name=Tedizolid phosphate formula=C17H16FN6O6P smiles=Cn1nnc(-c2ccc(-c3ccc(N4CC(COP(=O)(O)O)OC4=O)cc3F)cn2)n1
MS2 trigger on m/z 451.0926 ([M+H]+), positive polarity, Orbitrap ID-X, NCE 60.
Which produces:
# m/e|intensity
171.048|26
197.051|26
199.066|54
205.076|35
213.082|75
214.090|37
225.082|96
226.090|90
237.082|36
241.077|36
252.093|35
254.108|24
255.104|42
269.119|86
281.119|76
288.090|100
303.077|61
314.093|29
316.109|35
343.120|60
